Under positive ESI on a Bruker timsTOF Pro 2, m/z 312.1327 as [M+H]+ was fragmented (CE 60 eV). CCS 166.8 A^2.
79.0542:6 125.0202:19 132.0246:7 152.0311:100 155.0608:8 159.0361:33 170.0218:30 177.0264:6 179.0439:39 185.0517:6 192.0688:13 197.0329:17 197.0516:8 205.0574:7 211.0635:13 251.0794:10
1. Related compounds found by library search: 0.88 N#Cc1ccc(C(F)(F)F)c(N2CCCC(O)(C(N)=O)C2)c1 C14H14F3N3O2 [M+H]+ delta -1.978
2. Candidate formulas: C15H16F3N3O (+2.8 ppm), C18H15F2N3 (+6.5 ppm), C8H13F4N9 (+7.8 ppm), C12H17N5O5 (+7.9 ppm); 35 CHNOPSFCl formulas within 10 ppm
3. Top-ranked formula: C15H16F3N3O
4. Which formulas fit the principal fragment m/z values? 251.0794 C13H10F3N2+; 205.0574 C11H7F2N2+; 197.0329 C9H4F3N2+; 170.0218 C8H3F3N+; 155.0608 C10H7N2+; 152.0311 C8H4F2N+; 132.0246 C8H3FN+; 125.0202 C7H3F2+
5. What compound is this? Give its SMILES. N#Cc1cc(N2CCCC(CC(N)=O)C2)ccc1C(F)(F)F
